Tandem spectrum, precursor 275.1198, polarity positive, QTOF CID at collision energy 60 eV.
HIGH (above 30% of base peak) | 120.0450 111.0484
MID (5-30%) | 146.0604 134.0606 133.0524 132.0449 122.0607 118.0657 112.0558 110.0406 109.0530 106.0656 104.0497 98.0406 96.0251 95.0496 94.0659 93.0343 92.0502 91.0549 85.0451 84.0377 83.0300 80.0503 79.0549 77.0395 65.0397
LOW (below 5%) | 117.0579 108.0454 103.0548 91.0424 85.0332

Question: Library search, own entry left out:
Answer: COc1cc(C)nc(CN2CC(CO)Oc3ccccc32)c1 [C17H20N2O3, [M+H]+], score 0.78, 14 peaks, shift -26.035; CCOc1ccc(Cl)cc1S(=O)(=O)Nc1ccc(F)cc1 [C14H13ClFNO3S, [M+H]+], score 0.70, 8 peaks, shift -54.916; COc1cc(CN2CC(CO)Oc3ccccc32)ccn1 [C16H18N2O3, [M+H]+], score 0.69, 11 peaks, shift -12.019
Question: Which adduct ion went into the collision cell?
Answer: [M+H]+
Question: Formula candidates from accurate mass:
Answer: C15H15FN2O2 (+2.8 ppm), C14H20ClFO2 (-3.9 ppm), C12H19ClF4 (+5.0 ppm), C10H16ClFN6 (+5.9 ppm); 24 CHNOPSFCl formulas within 10 ppm
Question: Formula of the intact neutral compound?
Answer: C15H15FN2O2
Question: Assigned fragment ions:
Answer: 146.0604 C9H8NO+; 112.0558 C6H7FN+; 111.0484 C6H6FN+
Question: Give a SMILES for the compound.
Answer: OCC1CN(Cc2cncc(F)c2)c2ccccc2O1
Question: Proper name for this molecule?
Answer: {4-[(5-fluoropyridin-3-yl)methyl]-3,4-dihydro-2H-1,4-benzoxazin-2-yl}methanol
